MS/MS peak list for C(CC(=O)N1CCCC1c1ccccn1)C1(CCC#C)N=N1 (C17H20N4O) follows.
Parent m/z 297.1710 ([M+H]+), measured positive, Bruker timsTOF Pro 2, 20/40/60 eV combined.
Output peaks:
+++ (above 30% of base peak): 80.0501 [C5H6N+]; 149.1082 [C9H13N2+] | ++ (5-30%): 70.0659 [C4H8N+]; 77.0393 [C6H5+]; 91.0548 [C7H7+]; 117.0578 [C8H7N+]; 120.0813 [C8H10N+]; 130.0655 [C9H8N+]; 132.0811 [C9H10N+] | + (below 5%): 175.0871 [C10H11N2O+]; 269.1656 [C17H21N2O+]
Ion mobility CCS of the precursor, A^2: 166.6
